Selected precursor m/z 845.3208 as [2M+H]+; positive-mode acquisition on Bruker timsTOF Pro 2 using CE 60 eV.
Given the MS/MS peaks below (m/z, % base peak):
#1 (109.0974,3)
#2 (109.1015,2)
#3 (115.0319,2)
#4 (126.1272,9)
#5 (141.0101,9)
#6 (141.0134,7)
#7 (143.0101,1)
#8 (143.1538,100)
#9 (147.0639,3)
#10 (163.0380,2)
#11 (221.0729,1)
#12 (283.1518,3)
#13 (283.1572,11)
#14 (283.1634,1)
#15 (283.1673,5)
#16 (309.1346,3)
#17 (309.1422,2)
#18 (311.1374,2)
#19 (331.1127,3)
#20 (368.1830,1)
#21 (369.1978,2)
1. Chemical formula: C18H26N6O2S2
2. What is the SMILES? Cc1csc(NC(=O)NCC2CCCC(CNC(=O)Nc3nc(C)cs3)C2)n1
